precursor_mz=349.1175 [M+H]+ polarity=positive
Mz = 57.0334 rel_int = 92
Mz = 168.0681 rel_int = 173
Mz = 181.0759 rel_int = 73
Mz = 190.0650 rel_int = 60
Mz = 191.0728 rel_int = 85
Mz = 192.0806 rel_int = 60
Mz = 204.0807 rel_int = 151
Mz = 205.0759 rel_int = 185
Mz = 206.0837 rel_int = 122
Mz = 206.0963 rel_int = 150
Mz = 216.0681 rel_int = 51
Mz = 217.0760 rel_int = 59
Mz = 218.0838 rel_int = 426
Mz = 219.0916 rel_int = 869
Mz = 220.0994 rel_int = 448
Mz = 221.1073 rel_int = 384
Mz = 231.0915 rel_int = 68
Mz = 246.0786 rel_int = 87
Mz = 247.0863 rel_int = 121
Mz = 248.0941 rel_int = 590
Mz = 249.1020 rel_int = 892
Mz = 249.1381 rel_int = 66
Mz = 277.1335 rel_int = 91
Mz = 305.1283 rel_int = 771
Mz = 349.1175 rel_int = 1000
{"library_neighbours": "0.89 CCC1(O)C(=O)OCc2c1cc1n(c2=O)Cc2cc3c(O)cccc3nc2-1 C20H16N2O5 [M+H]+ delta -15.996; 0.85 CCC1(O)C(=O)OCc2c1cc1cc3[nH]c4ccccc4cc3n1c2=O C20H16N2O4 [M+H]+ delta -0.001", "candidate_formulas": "C16H20F3O3P (0.0 ppm), C20H16N2O4 (-2.3 ppm), C13H22ClN4O3P (-4.5 ppm); 49 CHNOPSFCl formulas within 5 ppm", "formula": "C20H16N2O4", "precursor_ion": "C20H17N2O4+", "class": "Alkaloids and derivatives > Camptothecins", "np_class": "Alkaloids > Tryptophan alkaloids", "smiles": "CCC1(O)C(=O)OCc2c1cc1n(c2=O)Cc2cc3ccccc3nc2-1", "name": "camptothecin", "reported_from": "Camptotheca acuminata, Nothapodytes nimmoniana, Ophiorrhiza pumila, Ophiorrhiza liukiuensis and 7 more", "instrument": "Orbitrap ID-X, MSn scans merged into one pseudo-MS2", "collision_energy": "stepped or merged NCE 20/40/45/60"}
